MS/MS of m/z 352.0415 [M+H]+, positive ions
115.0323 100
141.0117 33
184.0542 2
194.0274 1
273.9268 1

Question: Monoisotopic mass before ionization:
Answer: 351.0347
Question: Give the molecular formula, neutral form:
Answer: C14H13N3O4S2
Question: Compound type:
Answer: Organoheterocyclic compounds > Benzothiazines
Question: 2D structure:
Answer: Cc1cnc(NC(=O)C2=C(O)c3ccccc3S(=O)(=O)N2C)s1
Question: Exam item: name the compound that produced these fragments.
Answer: meloxicam
Question: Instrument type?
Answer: Orbitrap ID-X
Question: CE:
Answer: NCE 30%
